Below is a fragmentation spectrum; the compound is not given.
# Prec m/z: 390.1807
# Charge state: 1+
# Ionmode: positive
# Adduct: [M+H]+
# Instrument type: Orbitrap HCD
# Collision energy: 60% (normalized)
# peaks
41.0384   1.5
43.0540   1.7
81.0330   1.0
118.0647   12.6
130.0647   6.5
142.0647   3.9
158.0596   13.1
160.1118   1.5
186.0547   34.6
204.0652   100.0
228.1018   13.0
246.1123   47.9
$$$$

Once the [M+H]+ adduct is accounted for, M = 390.1807 - 1.0073 = 389.1734 Da.
5 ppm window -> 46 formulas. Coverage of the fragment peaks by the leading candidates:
C18H24ClN7O +0.9 ppm, 100%
C23H23N3O3 -1.3 ppm, 100%
C16H23N9OS -3.1 ppm, 100%
Rather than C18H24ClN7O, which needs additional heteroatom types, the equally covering C23H23N3O3 is selected (-1.3 ppm, RDBE 14).
Subformula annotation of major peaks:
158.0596 C10H8NO+, loss of C13H16N2O2
142.0647 C10H8N+, loss of C13H16N2O3
130.0647 C9H8N+, loss of C14H16N2O3
Answer: C23H23N3O3, CCCn1cc(-c2nc(-c3ccccc3OCC)no2)c(=O)c2cc(C)ccc21
